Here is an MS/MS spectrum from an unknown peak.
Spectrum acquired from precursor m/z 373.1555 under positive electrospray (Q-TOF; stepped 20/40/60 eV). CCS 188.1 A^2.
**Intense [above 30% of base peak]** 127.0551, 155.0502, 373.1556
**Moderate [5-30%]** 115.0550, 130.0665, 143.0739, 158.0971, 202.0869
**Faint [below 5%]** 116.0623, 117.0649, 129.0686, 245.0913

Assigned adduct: [M+H]+. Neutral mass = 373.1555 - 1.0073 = 372.1482 Da.
10 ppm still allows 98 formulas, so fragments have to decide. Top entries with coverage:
C16H20N8OS +0.4 ppm, 99%
C14H22FN6O3P +1.9 ppm, 99%
C23H20N2O3 +2.2 ppm, 97%
C13H18F2N8O3 +3.3 ppm, 98%
Result: C23H20N2O3 (+2.2 ppm, RDBE 15). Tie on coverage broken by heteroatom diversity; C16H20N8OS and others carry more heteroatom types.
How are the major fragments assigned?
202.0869 C12H12NO2+, loss of C11H9NO
158.0971 C11H12N+, loss of C12H9NO3
155.0502 C11H7O+, loss of C12H14N2O2
130.0665 C9H8N+, loss of C14H13NO3
127.0551 C10H7+, loss of C13H14N2O3
Portions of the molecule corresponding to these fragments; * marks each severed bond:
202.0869 *CCc1c(C*)cccc1N1CCOC1=O
155.0502 *C(=O)c1cccc2ccccc12
130.0665 *c1cccc2c1CCN(*)C2
127.0551 *c1cccc2ccccc12
The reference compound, O=C(c1cccc2ccccc12)N1CCc2c(cccc2N2CCOC2=O)C1, has the formula C23H20N2O3.
